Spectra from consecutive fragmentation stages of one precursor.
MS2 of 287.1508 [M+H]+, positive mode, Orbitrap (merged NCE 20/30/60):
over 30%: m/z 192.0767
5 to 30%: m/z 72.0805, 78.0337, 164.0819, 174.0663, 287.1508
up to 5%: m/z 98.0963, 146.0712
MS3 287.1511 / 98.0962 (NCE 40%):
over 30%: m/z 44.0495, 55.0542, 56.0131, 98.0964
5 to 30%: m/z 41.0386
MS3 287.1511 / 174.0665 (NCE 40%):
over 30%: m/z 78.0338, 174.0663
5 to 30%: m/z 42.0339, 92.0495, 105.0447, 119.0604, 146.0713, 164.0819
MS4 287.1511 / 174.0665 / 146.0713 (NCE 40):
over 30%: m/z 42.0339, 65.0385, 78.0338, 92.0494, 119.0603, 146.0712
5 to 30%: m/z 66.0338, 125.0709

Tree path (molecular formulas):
C15H19N4O2+, minus C9H7N3O2 gives C6H12N+
C15H19N4O2+, minus C6H11NO gives C9H8N3O+, minus CO gives C8H8N3+
Q: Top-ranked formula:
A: C15H18N4O2
Q: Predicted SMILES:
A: Cc1cc(C)n2ncc(C(=O)N3CCOCC34CC4)c2n1
